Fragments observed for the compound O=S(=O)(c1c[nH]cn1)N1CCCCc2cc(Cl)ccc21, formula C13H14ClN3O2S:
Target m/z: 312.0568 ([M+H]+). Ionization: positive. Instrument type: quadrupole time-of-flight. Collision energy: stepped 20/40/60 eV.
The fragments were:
1) 117.058 = 9
2) 122.007 = 5
3) 130.066 = 5
4) 131.073 = 7
5) 146.097 = 5
6) 152.027 = 13
7) 153.034 = 10
8) 166.042 = 14
9) 180.058 = 18
10) 181.066 = 100
11) 193.973 = 5
12) 194.976 = 6
13) 312.057 = 7
